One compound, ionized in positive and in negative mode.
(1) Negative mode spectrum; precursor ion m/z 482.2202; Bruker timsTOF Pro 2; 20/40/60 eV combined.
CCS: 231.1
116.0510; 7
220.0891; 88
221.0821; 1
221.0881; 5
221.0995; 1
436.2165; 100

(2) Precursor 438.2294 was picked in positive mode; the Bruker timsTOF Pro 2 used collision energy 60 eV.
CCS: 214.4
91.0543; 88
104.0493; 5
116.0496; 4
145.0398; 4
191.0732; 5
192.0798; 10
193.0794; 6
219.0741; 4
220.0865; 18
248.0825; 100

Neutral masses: 437.2220 from 482.2202 as [M+HCOO]-; 437.2221 from 438.2294 as [M+H]+.
- What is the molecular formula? C27H27N5O
- Exercise: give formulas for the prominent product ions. from the [M+HCOO]- precursor, 436.2165 C27H26N5O-, 220.0891 C14H10N3-, 116.0510 C8H6N-
- Structure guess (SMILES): O=C(NC1CCN(Cc2ccccc2)CC1)c1cn(-c2ccccc2)nc1-c1cccnc1
